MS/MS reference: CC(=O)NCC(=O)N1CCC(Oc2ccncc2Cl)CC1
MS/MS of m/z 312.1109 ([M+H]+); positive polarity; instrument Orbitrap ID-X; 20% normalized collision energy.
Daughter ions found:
84.0804: 78.3, 100.0390: 2.8, 130.0051: 100.0, 141.1020: 2.9, 183.1129: 11.1
